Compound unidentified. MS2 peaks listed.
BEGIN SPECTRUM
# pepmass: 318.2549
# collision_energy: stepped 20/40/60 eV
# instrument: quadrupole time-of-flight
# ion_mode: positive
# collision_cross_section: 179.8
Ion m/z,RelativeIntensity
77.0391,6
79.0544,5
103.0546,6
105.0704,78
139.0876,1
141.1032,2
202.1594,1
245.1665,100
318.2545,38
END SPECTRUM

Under [M+H]+, neutral M equals 318.2549 - 1.0073 = 317.2476 Da.
6 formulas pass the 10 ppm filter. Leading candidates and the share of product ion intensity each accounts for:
C17H36NO2P -2.3 ppm, 50%
C19H31N3O +2.9 ppm, 100%
C18H36ClNO -2.9 ppm, 50%
Anyone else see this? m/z 141.1032 fits C7H13N2O+ from C19H31N3O but nothing from C17H36NO2P.
Selected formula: C19H31N3O (error +2.9 ppm, RDBE 6).
Identify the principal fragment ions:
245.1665 C15H21N2O+, loss of C4H11N
105.0704 C8H9+, loss of C11H23N3O
103.0546 C8H7+, loss of C11H25N3O
79.0544 C6H7+, loss of C13H25N3O
77.0391 C6H5+, loss of C13H27N3O; phenyl
For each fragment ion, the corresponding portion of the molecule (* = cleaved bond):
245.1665 *C(=O)NCC1CCN(Cc2ccc(C)cc2)CC1
105.0704 *Cc1ccc(C)cc1
103.0546 *Cc1ccc(C)cc1
79.0544 *c1ccc(*)cc1
Formula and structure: C19H31N3O; C1CN(Cc2ccc(C)cc2)CCC1CNC(=O)N(C)C(C)C
